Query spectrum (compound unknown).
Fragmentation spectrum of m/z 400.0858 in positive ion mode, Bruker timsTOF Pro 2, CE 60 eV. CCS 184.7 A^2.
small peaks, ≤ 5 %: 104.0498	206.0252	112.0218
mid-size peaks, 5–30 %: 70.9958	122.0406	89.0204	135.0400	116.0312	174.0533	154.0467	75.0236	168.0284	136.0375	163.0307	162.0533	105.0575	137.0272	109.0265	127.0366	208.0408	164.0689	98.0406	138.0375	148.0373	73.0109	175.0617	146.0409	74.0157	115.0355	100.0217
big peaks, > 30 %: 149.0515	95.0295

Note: [M+H]+ assumed; M = 400.0858 - 1.0073 = 399.0785 Da.
Formula: C16H13F4N5OS, +2.1 ppm, RDBE 11 (one of 193 candidates at 10 ppm).
Annotated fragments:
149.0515 C8H6FN2+, loss of C8H8F3N3OS
136.0375 C5H5F3N+, loss of C11H9FN4OS
116.0312 C5H4F2N+, loss of C11H10F2N4OS
95.0295 C6H4F+, loss of C10H10F3N5OS
89.0204 C4H3F2+, loss of C12H11F2N5OS
Rough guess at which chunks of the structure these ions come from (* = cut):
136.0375 *N1CCC(*)(C(F)(F)F)C1
95.0295 *c1cccc(F)c1
What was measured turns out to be Fc1cccc(-c2noc(C3(C(F)(F)F)CCN(Cc4cnns4)C3)n2)c1, i.e. C16H13F4N5OS.
